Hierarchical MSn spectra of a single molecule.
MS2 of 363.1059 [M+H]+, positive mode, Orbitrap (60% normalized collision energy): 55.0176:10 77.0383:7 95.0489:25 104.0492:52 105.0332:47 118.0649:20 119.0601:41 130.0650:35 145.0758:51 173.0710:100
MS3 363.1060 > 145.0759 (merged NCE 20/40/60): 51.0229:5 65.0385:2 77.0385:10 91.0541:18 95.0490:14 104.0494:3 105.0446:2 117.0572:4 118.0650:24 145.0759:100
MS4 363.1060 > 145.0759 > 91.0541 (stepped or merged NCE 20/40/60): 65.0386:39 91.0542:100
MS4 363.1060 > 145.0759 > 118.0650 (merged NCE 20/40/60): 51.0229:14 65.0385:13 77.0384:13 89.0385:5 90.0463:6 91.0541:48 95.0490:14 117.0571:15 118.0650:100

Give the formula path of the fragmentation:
C17H14F3N4O2+ -(C8H5F3N2O2)-> C9H9N2+ -(C2H2N2)-> C7H7+
C17H14F3N4O2+ -(C8H5F3N2O2)-> C9H9N2+ -(CHN)-> C8H8N+
1. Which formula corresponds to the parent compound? C17H13F3N4O2
2. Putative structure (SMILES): O=C(NCCc1nnc(-c2ccccc2)o1)c1ccnc(C(F)(F)F)c1
